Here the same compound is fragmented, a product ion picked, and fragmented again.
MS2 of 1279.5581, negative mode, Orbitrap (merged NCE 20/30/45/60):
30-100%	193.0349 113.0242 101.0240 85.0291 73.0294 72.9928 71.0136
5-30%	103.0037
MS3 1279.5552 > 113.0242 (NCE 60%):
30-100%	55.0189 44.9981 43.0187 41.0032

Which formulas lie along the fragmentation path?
C59H91O30- -(C54H86O27)-> C5H5O3-
adduct: [M-H]-
formula: C59H92O30
smiles: OC1C(OC2C(O)CC3(C)C(CCC4(C)C3CC=C3C5CC(C)(C)CC(O)C5(C(=O)OC5OC(C)C(O)C(O)C5OC5OC(C)C(O)C(OC6OCC(O)(CO)C6OC6OC(CO)C(O)C(O)C6O)C5O)CCC34C)C2(C)C(=O)O)OC(C(=O)O)C(O)C1O
